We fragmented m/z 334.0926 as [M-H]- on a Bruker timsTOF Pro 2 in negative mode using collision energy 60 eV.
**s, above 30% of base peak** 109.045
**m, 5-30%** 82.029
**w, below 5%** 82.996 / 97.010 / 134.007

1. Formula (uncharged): C17H18FNO3S
2. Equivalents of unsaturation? 9
3. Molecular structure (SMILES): C1N(Cc2ccsc2C(=O)O)CCC1(O)Cc1ccc(F)cc1
4. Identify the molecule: 3-({3-[(4-fluorophenyl)methyl]-3-hydroxypyrrolidin-1-yl}methyl)thiophene-2-carboxylic acid
